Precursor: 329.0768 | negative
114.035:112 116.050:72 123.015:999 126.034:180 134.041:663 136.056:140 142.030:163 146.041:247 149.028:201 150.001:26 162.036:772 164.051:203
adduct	[M-H]-
neutral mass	330.0838
candidate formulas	C17H15FN2O2S (+0.8 ppm), C25H11F (-1.2 ppm), C12H18F4N2S2 (-2.1 ppm), C12H24ClO4PS (+5.9 ppm), C12H18N4O3S2 (+6.2 ppm); 81 CHNOPSFCl formulas within 10 ppm
formula	C17H15FN2O2S
fragments	162.036 C9H5FNO-; 134.041 C8H5FN-; 123.015 C6H5NS-
groups	amide; lactam; thioether; benzene ring; aryl fluoride
smiles	CSc1ccccc1NC(=O)C1CC(=O)Nc2cc(F)ccc21
instrument	Bruker timsTOF Pro 2
collision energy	60 eV
ccs	173.7
